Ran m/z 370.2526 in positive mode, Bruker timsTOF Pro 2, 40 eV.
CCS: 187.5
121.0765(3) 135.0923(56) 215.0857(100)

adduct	[M+H]+
neutral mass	369.2450
candidate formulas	C19H35N3O2S (+0.9 ppm), C14H30F3N7O (-2.9 ppm), C16H33F2N3O4 (+3.8 ppm); 27 CHNOPSFCl formulas within 10 ppm
formula	C19H35N3O2S
smiles	Cc1nn(CCS(C)(=O)=O)c(C)c1CN1CCCC(C(C)(C)C)CC1
